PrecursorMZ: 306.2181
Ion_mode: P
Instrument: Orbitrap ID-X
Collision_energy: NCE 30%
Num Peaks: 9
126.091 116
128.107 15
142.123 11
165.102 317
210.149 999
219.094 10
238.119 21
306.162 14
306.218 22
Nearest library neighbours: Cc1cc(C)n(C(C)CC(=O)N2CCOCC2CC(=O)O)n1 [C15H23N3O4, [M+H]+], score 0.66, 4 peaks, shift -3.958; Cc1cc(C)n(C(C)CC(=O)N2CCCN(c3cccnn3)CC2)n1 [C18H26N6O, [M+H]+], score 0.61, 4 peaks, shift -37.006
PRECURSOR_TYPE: [M+H]+
Which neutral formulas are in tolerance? C17H27N3O2 (+1.6 ppm), C14H28FN3O3 (-2.1 ppm), C15H32NO3P (-3.8 ppm), C16H32ClNO2 (-4.4 ppm), C12H28ClN7 (+4.4 ppm); 6 CHNOPSFCl formulas within 5 ppm
Assigned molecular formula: C17H27N3O2
Give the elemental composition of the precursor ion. C17H28N3O2+
Assigned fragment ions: 210.149 C12H20NO2+; 165.102 C9H13N2O+; 126.091 C7H12NO+
Write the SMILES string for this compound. Cc1cc(C)n(CCCC(=O)N2CCC3(CCCO3)CC2)n1
